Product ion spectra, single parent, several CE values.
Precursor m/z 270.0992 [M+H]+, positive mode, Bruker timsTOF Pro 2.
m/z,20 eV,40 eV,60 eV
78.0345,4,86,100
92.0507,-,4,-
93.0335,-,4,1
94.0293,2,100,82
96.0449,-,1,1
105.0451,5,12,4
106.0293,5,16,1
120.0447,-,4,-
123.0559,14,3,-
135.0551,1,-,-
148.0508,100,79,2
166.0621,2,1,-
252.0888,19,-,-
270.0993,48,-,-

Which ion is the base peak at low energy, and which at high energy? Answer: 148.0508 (C7H6N3O+) and 78.0345 (C5H4N+), respectively.
Exercise: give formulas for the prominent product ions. 252.0888 C13H10N5O+; 148.0508 C7H6N3O+; 123.0559 C6H7N2O+; 106.0293 C6H4NO+; 105.0451 C6H5N2+; 78.0345 C5H4N+. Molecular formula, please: C13H11N5O2. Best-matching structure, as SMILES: O=C(NCc1nc(-c2ccco2)n[nH]1)c1ccccn1.
